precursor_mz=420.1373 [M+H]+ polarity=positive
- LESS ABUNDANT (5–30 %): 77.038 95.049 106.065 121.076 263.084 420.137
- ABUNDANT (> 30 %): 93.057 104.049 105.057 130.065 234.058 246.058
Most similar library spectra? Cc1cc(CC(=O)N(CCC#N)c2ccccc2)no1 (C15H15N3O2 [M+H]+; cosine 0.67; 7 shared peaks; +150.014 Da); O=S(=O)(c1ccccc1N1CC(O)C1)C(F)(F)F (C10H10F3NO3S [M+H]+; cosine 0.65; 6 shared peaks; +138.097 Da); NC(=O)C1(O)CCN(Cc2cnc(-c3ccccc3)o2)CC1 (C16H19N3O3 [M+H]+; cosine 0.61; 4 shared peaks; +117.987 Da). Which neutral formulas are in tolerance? C21H23FNO5P (+0.6 ppm), C23H21N3O3S (-0.8 ppm), C17H22N7O2PS (+1.7 ppm), C20H22FN3O4S (-3.5 ppm); 92 CHNOPSFCl formulas within 5 ppm. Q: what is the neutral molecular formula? C23H21N3O3S. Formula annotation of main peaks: 246.058 C13H12NO2S+, 234.058 C12H12NO2S+, 130.065 C9H8N+, 105.057 C7H7N+, 104.049 C7H6N+. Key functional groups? amide, sulfone, benzene ring, pyridine, indole. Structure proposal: O=C(Cc1c[nH]c2ccccc12)NCC(c1cccnc1)S(=O)(=O)c1ccccc1. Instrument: Orbitrap ID-X, MSn scans merged into one pseudo-MS2. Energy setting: stepped or merged NCE 20/30/40/60.
